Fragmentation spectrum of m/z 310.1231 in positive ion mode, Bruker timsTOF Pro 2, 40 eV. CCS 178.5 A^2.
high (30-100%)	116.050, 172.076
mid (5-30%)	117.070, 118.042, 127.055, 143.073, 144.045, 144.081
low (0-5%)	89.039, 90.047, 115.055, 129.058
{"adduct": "[M+H]+", "candidate_formulas": "C14H16F5NO (+2.0 ppm), C14H19N3O3S (+3.6 ppm), C17H15F4N (+5.7 ppm), C11H17F2N3O5 (+7.1 ppm), C11H20F5NOS (-8.9 ppm); 39 CHNOPSFCl formulas within 10 ppm", "formula": "C14H19N3O3S", "precursor_ion": "C14H20N3O3S+", "smiles": "NS(=O)(=O)N(Cc1ccc(C(=O)NC2CC2)cc1)C1CC1"}
